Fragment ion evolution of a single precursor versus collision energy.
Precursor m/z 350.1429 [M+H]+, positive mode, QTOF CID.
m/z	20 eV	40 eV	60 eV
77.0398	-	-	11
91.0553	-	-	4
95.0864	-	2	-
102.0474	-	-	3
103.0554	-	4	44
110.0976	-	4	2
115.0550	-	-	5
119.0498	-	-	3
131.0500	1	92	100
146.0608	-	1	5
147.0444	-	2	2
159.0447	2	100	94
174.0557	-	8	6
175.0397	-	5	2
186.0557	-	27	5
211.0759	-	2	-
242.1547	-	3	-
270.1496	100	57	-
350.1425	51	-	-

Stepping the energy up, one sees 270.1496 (C17H20NO2+) lose its lead to 131.0500 (C9H7O+).
fragments: 270.1496 C17H20NO2+; 186.0557 C11H8NO2+; 159.0447 C10H7O2+; 131.0500 C9H7O+; 103.0554 C8H7+; 77.0398 C6H5+
formula: C18H23NO4S
smiles: CCC1CCCCN1C(=O)c1oc2ccccc2c1CS(C)(=O)=O
name: 2-ethyl-1-[3-(methanesulfonylmethyl)-1-benzofuran-2-carbonyl]piperidine
